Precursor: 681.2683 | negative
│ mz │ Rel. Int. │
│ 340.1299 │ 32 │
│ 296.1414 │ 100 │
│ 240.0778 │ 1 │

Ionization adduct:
[2M-H]-
Monoisotopic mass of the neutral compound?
341.1376
Provide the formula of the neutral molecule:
C18H19N3O4
Identify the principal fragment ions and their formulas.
340.1299 C18H18N3O4-, 296.1414 C17H18N3O2-
Annotation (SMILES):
Cc1nn(C(C)(C)C)cc1C(=O)Nc1ccc2oc(C(=O)O)cc2c1
MS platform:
Bruker timsTOF Pro 2
CE:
20/40/60 eV combined
Collision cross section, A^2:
269.6
